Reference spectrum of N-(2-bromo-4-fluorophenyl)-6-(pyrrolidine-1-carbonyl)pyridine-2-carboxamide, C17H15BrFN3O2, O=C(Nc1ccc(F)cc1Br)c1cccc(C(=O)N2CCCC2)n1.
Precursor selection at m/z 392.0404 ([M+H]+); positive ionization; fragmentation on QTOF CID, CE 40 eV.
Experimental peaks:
70.0660 11 C4H8N+
78.0347 45
106.0292 51 C6H4NO+
108.0451 3
119.0619 3
130.0659 2
147.0560 3
147.0923 29
175.0872 100
189.0471 16
203.0817 4 C11H11N2O2+
266.9572 28
276.9776 13 C12H7BrFN2+
292.9727 8 C12H7BrFN2O+
374.0306 29 C17H14BrFN3O+
CCS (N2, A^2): 183.4
